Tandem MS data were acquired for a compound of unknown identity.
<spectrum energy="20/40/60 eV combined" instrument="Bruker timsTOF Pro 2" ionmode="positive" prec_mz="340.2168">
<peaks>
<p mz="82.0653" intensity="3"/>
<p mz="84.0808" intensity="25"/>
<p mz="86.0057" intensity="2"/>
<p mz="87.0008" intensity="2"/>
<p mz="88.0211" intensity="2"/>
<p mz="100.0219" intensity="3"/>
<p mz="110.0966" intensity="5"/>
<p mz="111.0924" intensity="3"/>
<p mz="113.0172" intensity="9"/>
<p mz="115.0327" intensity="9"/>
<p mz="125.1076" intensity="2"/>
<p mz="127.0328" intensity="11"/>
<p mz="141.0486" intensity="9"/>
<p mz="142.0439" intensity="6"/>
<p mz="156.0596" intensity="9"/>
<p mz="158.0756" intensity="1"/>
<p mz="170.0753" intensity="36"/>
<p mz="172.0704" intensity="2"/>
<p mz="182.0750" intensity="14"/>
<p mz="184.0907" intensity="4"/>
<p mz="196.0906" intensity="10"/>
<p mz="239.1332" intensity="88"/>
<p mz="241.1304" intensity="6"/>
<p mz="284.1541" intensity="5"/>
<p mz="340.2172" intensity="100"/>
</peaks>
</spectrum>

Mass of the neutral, [M+H]+ basis: 340.2168 - 1.0073 = 339.2095 Da
Within 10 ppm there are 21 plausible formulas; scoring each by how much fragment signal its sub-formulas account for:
C16H35ClNO2P +0.4 ppm, 44%
C16H29N5OS +0.7 ppm, 94%
C15H31ClFN3O2 +1.9 ppm, 59%
C14H31FN3O3P +2.4 ppm, 60%
C13H27F2N5O3 +3.9 ppm, 78%
Fragments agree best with C16H29N5OS, which has 5 rings plus double bonds and a +0.7 ppm error.
Assigned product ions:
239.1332 C11H19N4S+, loss of C5H11NO
182.0750 C8H12N3S+, loss of C8H18N2O
170.0753 C7H12N3S+, loss of C9H18N2O
127.0328 C5H7N2S+, loss of C11H23N3O
84.0808 C5H10N+, loss of C11H20N4OS
Spectrum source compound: CCc1nsc(N2CCCN(C(C)C(=O)NC(C)(C)C)CC2)n1, C16H29N5OS.
Other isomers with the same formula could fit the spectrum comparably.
